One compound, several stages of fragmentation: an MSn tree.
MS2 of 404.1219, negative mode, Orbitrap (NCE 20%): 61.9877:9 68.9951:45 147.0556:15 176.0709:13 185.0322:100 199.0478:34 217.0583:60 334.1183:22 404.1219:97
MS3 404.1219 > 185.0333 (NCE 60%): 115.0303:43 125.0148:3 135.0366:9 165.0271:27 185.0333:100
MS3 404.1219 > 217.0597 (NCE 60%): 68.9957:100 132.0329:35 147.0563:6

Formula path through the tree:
C20H17F3N3O3- -(C12H13NO3)-> C8H4F3N2-
PRECURSOR_TYPE:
[M-H]-
Deduce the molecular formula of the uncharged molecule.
C20H18F3N3O3
SMILES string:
O=C(Cn1c(C(F)(F)F)nc2ccccc21)NCc1ccc2c(c1)OCCCO2
Common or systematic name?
N-[(3,4-DIHYDRO-2H-1,5-BENZODIOXEPIN-7-YL)METHYL]-2-[2-(TRIFLUOROMETHYL)-1H-1,3-BENZODIAZOL-1-YL]ACETAMIDE
